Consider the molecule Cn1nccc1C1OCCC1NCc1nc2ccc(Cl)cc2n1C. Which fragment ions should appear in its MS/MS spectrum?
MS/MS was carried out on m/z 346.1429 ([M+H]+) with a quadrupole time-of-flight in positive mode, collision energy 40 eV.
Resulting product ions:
• (95.061,6%) "C5H7N2+"
• (123.055,3%) "C6H7N2O+"
• (151.087,6%) "C8H11N2O+"
• (167.037,12%) "C8H8ClN2+"
• (179.037,100%) "C9H8ClN2+"
Ion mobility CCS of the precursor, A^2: 176.0
